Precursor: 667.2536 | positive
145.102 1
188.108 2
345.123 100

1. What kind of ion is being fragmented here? [2M+Na]+
2. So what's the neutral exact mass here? 322.1317
3. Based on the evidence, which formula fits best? C19H18N2O3
4. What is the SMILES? O=C(c1cc(-c2ccco2)on1)N1CCC(c2ccccc2)CC1
5. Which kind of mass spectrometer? Bruker timsTOF Pro 2
6. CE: stepped 20/40/60 eV
7. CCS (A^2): 274.4
